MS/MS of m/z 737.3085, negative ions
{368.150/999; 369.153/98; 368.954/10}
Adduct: [2M-H]-. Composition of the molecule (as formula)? C21H23NO5. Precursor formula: C42H45N2O10-. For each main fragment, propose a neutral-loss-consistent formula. 368.150 C21H22NO5-. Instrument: Bruker timsTOF Pro 2. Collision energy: 20 eV. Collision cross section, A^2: 255.7.
